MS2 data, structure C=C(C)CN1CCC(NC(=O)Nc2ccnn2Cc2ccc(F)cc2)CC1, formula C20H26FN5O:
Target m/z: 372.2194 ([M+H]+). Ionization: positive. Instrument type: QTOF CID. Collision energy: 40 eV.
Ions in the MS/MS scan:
82.0655 = 48 (C5H8N+) / 109.0457 = 573 (C7H6F+) / 125.0719 = 314 (C6H9N2O+) / 138.1287 = 339 (C9H16N+) / 181.1344 = 1000 (C10H17N2O+) / 192.0940 = 87 (C10H11FN3+)
